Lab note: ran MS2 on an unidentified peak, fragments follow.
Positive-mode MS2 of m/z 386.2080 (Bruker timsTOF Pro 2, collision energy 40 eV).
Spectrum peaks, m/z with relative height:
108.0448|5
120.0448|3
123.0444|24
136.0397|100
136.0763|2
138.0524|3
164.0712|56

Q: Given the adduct [M+H]+, what is the neutral mass? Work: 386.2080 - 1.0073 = 385.2007 Da.
Candidate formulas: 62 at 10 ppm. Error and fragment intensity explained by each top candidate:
C14H27N9O2S -0.3 ppm, 98%
C21H27N3O4 +1.5 ppm, 98%
C18H28FN3O5 -1.5 ppm, 98%
Rather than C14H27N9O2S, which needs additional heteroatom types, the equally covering C21H27N3O4 is selected (+1.5 ppm, RDBE 10).
What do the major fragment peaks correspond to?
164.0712 C9H10NO2+, loss of C12H18N2O2
136.0397 C7H6NO2+, loss of C14H22N2O2
123.0444 C7H7O2+, loss of C14H21N3O2
120.0448 C7H6NO+, loss of C14H22N2O3
108.0448 C6H6NO+, loss of C15H22N2O3
Annotated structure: N-[1-(2-ethoxy-6-methylpyridine-3-carbonyl)piperidin-4-yl]-2,5-dimethylfuran-3-carboxamide (C21H27N3O4), CCOc1nc(C)ccc1C(=O)N1CCC(NC(=O)c2cc(C)oc2C)CC1
